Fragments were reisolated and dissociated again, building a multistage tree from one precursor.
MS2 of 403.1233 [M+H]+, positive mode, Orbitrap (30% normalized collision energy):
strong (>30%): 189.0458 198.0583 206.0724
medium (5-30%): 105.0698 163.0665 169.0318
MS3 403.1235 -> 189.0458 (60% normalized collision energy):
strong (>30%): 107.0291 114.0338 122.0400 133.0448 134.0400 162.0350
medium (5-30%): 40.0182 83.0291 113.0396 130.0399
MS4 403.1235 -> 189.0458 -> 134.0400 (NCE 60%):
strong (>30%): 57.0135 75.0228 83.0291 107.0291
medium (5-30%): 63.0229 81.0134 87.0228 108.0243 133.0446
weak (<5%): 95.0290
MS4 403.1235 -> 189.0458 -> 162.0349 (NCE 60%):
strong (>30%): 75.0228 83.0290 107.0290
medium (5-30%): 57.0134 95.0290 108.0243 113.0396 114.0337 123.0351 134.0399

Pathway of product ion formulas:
C19H20FN4O3S+ -(C9H14N2O2S)-> C10H6FN2O+ -(C2HNO)-> C8H5FN+
C19H20FN4O3S+ -(C9H14N2O2S)-> C10H6FN2O+ -(CHN)-> C9H5FNO+
formula	C19H19FN4O3S
smiles	c1n[nH]c(-c2ccccc2F)c1C(=O)NC(C)c1cccc(S(=O)(=O)NC)c1
